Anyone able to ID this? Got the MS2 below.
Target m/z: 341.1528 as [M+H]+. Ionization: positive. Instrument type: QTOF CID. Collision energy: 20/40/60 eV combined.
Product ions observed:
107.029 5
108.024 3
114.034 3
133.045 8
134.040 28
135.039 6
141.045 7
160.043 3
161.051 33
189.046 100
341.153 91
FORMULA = C17H17FN6O
SMILES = C1Cn2c(CC)nnc2CN1C(=O)c1ccc(-n2cccn2)c(F)c1
NAME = 1-(4-{3-ethyl-5H,6H,7H,8H-[1,2,4]triazolo[4,3-a]pyrazine-7-carbonyl}-2-fluorophenyl)-1H-pyrazole
